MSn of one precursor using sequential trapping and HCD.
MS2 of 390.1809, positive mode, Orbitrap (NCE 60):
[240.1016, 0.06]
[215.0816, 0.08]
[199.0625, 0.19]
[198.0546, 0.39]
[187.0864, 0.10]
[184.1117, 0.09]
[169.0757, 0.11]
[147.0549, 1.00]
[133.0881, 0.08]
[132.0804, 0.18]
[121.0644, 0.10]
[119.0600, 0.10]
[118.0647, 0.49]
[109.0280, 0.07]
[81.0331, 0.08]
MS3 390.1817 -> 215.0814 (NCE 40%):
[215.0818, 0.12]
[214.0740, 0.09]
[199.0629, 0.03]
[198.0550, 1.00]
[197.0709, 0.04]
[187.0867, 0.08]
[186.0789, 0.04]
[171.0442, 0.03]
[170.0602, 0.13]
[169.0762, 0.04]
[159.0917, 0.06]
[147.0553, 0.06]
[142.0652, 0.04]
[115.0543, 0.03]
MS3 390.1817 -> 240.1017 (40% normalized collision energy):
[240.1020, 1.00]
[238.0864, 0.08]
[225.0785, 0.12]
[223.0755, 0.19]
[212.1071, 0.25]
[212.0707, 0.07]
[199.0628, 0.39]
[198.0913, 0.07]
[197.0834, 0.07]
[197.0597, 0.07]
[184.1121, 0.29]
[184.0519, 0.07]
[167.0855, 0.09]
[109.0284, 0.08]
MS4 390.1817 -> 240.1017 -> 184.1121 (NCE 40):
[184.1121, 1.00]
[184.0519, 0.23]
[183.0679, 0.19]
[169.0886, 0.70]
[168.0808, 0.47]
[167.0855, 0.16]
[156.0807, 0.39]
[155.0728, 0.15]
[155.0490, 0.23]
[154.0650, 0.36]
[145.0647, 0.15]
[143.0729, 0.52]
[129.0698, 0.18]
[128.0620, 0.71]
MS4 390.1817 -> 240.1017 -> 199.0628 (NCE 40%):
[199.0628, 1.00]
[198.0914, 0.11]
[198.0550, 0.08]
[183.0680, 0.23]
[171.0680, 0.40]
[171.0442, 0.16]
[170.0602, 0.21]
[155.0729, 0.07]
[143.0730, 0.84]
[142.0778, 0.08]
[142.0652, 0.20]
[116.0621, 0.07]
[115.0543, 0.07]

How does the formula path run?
C23H24N3O3+ -(C11H13NO)-> C12H11N2O2+
C23H24N3O3+ -(C8H10N2O)-> C15H14NO2+ -(C2O2)-> C13H14N+
C23H24N3O3+ -(C8H10N2O)-> C15H14NO2+ -(C3H5)-> C12H9NO2+
What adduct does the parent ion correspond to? [M+H]+
So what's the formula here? C23H23N3O3
Canonical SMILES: c12ccccc1N(Cc1occc1C(=O)Nc1ccc(NC(C)=O)cc1)C(C)C2
